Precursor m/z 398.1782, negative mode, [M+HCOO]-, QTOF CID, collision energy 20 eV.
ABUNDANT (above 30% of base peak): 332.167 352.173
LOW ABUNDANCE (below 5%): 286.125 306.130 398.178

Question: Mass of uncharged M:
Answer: 353.1803
Question: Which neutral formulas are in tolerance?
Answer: C9H23F4N7O3 (+0.4 ppm), C19H25F2NO3 (-0.7 ppm), C16H26F3NO4 (-4.0 ppm), C17H25ClFN5 (+4.9 ppm), C25H23NO (+5.8 ppm); 36 CHNOPSFCl formulas within 10 ppm
Question: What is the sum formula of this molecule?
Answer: C19H25F2NO3
Question: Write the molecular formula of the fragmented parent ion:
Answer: C20H26F2NO5-
Question: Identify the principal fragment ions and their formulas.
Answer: 352.173 C19H24F2NO3-; 332.167 C19H23FNO3-
Question: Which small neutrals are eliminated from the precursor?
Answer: CH2O2 (formic acid from the adduct) to 352.173
Question: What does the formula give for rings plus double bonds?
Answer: 7
Question: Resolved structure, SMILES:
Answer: CCOC1CC(NC(=O)CCc2cc(F)ccc2F)C12CCOCC2
